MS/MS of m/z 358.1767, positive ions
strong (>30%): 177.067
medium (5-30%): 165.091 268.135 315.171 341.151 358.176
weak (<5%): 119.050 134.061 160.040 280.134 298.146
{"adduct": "[M+H]+", "candidate_formulas": "C10H25FN7O4P (+1.3 ppm), C19H23N3O4 (+1.6 ppm), C16H24FN3O5 (-1.6 ppm); 55 CHNOPSFCl formulas within 10 ppm", "formula": "C19H23N3O4", "smiles": "COc1ccc(CCNC(=O)c2ccc(CNC(N)=O)cc2)cc1OC", "instrument": "Bruker timsTOF Pro 2", "collision_energy": "20 eV", "ccs": "174.6"}
